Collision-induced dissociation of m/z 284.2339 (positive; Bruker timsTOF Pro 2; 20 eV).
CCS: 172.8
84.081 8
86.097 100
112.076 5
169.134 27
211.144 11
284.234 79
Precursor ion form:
[M+H]+
Neutral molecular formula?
C15H29N3O2
Canonical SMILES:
C1CC1N(C)CC(=O)N1CC(C)N(CCOC)C(C)C1
